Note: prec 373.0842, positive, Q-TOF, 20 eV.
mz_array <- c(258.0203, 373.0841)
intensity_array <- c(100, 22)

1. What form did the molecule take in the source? [M+H]+
2. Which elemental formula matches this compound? C16H15F3N2O3S
3. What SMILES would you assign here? O=C(O)C1CCCN1C(=O)CCc1nc2cc(C(F)(F)F)ccc2s1
